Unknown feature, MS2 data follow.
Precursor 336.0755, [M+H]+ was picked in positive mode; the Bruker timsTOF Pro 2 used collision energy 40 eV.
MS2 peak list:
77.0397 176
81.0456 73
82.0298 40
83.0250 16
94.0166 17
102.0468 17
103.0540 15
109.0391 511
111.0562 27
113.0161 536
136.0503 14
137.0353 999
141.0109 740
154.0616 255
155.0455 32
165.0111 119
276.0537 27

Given [M+H]+, one obtains M = 336.0755 - 1.0073 = 335.0682 Da.
Mass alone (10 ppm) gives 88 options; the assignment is C15H14ClN3O4, error +2.8 ppm, RDBE 10.
Major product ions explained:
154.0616 C6H8N3O2+, loss of C9H7ClO2
137.0353 C6H5N2O2+, loss of C9H10ClNO2
113.0161 C6H6Cl+, loss of C9H9N3O4
109.0391 C5H5N2O+, loss of C10H10ClNO3
77.0397 C6H5+, loss of C9H10ClN3O4; phenyl
Substructures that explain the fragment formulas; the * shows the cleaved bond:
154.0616 *NC(=O)c1ccc(OC)nn1
137.0353 *C(=O)c1ccc(OC)nn1
113.0161 *c1cccc(Cl)c1
109.0391 *c1ccc(OC)nn1
Note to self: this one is COc1ccc(C(=O)NC(CC(=O)O)c2cccc(Cl)c2)nn1, C15H14ClN3O4.
